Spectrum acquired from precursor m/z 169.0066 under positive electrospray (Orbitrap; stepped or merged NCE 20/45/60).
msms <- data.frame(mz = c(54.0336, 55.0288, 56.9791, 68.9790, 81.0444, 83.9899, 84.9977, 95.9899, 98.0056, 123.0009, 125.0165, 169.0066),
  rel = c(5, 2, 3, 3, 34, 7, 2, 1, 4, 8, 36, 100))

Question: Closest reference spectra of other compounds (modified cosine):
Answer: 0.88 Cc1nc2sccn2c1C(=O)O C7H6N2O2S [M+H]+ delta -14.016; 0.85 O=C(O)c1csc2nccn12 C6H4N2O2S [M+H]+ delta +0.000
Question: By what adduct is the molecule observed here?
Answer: [M+H]+
Question: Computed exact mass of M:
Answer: 167.9993
Question: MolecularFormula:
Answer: C6H4N2O2S
Question: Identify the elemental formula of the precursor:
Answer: C6H5N2O2S+
Question: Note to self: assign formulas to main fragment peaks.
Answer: 125.0165 C5H5N2S+; 123.0009 C5H3N2S+
Question: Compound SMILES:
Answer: O=C(O)c1cn2ccnc2s1
Question: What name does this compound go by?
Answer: IMIDAZO[2,1-B]THIAZOLE-2-CARBOXYLIC ACID
